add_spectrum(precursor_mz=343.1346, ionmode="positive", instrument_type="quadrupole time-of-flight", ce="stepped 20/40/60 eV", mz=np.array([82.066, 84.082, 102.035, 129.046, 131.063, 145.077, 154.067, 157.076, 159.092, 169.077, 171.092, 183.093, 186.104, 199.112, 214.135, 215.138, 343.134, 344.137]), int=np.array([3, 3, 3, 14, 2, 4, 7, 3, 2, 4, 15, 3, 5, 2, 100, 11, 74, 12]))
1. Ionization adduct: [M+H]+
2. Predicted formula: C16H18N6OS
3. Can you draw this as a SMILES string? N#Cc1ccccc1N1CCCN(CC(=O)Nc2nncs2)CC1
